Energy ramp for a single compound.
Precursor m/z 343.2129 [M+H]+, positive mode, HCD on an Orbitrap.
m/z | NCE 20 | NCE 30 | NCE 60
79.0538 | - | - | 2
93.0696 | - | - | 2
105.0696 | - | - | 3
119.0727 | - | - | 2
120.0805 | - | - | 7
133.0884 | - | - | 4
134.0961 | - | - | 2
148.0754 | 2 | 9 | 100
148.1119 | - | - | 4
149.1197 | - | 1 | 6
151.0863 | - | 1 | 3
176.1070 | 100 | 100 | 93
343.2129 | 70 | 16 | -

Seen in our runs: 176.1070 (C11H14NO+) tops the low-energy scan, 148.0754 (C9H10NO+) tops the high-energy scan.
fragments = 176.1070 C11H14NO+; 148.0754 C9H10NO+
formula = C19H26N4O2
name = 3-{1-[4-(DIETHYLAMINO)BENZOYL]PIPERIDIN-4-YL}-1,2-OXAZOL-5-AMINE
smiles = CCN(CC)c1ccc(C(=O)N2CCC(c3cc(N)on3)CC2)cc1
